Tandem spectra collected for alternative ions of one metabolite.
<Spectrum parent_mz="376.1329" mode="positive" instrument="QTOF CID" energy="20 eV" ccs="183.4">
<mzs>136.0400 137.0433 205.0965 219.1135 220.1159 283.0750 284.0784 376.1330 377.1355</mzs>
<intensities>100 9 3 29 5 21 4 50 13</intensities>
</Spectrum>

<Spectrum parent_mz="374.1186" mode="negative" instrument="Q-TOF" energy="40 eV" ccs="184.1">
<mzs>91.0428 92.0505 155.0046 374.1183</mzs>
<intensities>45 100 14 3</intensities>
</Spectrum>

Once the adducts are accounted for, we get 375.1256 from 376.1329 as [M+H]+; 375.1259 from 374.1186 as [M-H]-.
FORMULA	C18H21N3O4S
FRAGMENTS	from the [M+H]+ precursor, 283.0750 C12H15N2O4S+, 219.1135 C12H15N2O2+, 136.0400 C7H6NO2+
SMILES	COc1ncccc1C(=O)N1CCCC(S(=O)(=O)Nc2ccccc2)C1
